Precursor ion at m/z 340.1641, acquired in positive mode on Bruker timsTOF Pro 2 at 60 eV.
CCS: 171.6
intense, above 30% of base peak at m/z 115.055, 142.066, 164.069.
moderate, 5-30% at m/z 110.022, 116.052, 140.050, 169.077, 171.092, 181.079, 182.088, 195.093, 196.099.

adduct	[M+H]+
formula	C17H20F3N3O
smiles	OCc1cc2ccccc2nc1NCC1CCN(CC(F)(F)F)C1
